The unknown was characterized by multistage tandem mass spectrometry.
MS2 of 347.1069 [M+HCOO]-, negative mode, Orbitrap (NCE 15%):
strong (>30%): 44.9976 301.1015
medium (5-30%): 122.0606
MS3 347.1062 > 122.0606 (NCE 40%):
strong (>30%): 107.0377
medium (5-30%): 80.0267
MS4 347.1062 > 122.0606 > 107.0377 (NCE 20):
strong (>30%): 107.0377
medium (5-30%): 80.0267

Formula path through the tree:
C17H19N2O4S- -(C10H11NO3S)-> C7H8NO- -(CH3)-> C6H5NO-
{"formula": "C16H18N2O2S", "smiles": "COc1cccc(NC(=O)NCC2(c3cccs3)CC2)c1"}
